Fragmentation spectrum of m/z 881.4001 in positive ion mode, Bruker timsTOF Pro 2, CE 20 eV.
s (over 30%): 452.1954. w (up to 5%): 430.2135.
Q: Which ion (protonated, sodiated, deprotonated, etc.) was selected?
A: [2M+Na]+
Q: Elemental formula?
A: C26H27N3O3
